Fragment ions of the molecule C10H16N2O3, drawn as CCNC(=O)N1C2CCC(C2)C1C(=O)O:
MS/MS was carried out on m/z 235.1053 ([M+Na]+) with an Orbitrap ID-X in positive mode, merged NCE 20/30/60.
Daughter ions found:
110.0478  8 | 118.0629  21 | 128.0579  3 | 138.0433  19 | 138.0541  3 | 164.0684  73 | 190.0476  15 | 207.1010  6 | 235.1052  100
